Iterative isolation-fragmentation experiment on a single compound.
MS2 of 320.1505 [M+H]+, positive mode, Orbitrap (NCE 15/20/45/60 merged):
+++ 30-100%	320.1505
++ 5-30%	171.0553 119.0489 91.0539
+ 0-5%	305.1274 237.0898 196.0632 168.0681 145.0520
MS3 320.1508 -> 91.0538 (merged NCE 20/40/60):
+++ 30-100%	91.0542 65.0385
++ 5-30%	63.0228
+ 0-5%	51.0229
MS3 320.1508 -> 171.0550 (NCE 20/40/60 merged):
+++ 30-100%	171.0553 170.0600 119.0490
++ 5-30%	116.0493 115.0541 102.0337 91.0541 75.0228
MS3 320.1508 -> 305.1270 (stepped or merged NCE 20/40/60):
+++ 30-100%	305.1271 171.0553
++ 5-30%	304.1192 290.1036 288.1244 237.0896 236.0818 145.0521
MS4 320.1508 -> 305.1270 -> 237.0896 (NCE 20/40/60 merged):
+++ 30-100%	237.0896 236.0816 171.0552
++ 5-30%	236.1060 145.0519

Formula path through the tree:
C18H18N5O+ -(C11H11N5O)-> C7H7+
C18H18N5O+ -(CH3)-> C17H15N5O+ -(C3H4N2)-> C14H11N3O+
{"formula": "C18H17N5O", "smiles": "COc1ccccc1-c1c(C)nn2c(-n3ccnc3)cc(C)nc12"}
